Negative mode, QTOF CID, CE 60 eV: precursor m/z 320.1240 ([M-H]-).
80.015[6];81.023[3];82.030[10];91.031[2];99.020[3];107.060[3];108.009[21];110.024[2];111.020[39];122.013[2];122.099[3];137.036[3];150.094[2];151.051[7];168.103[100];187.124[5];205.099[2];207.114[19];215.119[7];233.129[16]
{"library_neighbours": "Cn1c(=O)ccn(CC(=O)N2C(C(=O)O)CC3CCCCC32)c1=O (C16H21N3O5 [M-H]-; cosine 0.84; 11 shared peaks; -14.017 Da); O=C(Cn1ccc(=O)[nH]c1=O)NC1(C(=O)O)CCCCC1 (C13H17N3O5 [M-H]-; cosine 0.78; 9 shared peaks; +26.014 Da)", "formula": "C15H19N3O5", "fragments": "168.103 C9H14NO2-, 122.099 C8H12N-, 111.020 C4H3N2O2-, 108.009 C5H2NO2-, 82.030 C4H4NO-, 80.015 C4H2NO-", "smiles": "O=C(O)C1CC2CCCCC2N1C(=O)Cn1ccc(=O)[nH]c1=O"}
